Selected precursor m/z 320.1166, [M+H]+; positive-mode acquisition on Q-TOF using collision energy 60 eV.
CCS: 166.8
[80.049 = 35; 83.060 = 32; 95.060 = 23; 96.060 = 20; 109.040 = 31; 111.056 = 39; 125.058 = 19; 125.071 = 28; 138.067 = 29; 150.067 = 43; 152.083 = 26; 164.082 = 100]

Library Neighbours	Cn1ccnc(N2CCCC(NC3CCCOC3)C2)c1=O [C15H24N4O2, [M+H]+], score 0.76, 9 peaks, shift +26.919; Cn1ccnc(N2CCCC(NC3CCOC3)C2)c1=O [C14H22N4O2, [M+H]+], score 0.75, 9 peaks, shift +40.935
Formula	C16H18ClN3O2
Precursor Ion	C16H19ClN3O2+
Fragments	164.082 C8H10N3O+; 150.067 C7H8N3O+; 111.056 C5H7N2O+; 83.060 C4H7N2+; 80.049 C5H6N+
Name	3-[3-(2-chlorophenoxy)piperidin-1-yl]-1-methyl-1,2-dihydropyrazin-2-one
Smiles	Cn1ccnc(N2CCCC(Oc3ccccc3Cl)C2)c1=O
